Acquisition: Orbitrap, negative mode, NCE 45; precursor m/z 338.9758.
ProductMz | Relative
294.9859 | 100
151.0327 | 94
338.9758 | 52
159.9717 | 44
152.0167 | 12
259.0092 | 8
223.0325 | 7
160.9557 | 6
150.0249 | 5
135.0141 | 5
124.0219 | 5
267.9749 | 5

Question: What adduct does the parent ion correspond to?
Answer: [M-H]-
Question: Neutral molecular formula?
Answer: C14H10Cl2N2O2S
Question: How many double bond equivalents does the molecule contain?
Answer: 10
Question: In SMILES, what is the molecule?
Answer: Clc1cc(-n2c(=O)[nH]c3sc(C)c(C)c3c2=O)ccc1Cl
